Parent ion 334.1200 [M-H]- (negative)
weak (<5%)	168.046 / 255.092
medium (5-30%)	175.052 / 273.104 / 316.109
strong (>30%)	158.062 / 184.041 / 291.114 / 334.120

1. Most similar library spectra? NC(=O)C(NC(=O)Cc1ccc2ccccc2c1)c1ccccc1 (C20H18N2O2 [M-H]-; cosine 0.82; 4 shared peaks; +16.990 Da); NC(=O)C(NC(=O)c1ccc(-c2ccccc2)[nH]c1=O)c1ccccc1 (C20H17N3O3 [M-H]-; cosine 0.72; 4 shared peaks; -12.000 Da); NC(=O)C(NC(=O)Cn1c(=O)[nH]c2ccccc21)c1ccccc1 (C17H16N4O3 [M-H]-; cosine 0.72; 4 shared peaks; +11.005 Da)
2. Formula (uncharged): C19H17N3O3
3. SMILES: NC(=O)C(NC(=O)Cc1cc2ccccc2[nH]c1=O)c1ccccc1
4. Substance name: 2-[2-(2-oxo-1,2-dihydroquinolin-3-yl)acetamido]-2-phenylacetamide
5. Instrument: Bruker timsTOF Pro 2
6. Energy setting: 20 eV
7. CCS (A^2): 181.2
